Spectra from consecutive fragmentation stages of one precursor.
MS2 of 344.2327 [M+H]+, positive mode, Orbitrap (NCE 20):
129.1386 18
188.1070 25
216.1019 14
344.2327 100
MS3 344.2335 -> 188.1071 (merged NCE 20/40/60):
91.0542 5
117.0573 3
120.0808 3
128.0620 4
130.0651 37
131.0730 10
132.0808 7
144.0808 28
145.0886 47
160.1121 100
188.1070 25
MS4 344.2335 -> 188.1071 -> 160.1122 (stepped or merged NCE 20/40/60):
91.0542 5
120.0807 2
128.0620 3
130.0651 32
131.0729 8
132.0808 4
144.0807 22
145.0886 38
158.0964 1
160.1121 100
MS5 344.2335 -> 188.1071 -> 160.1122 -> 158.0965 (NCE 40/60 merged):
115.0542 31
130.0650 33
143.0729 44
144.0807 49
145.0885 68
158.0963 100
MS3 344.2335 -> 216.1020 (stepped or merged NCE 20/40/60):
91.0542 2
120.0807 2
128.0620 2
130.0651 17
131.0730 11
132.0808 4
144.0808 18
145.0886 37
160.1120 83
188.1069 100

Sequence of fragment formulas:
C20H30N3O2+ -(C8H16N2O)-> C12H14NO+ -(CO)-> C11H14N+ -(H2)-> C11H12N+
C20H30N3O2+ -(C7H16N2)-> C13H14NO2+
FORMULA	C20H29N3O2
SMILES	CCCN1CCN(C(=O)CN2C(=O)C(C)(C)c3cc(C)ccc32)CC1
NAME	3,3,5-TRIMETHYL-1-[2-OXO-2-(4-PROPYLPIPERAZIN-1-YL)ETHYL]-2,3-DIHYDRO-1H-INDOL-2-ONE
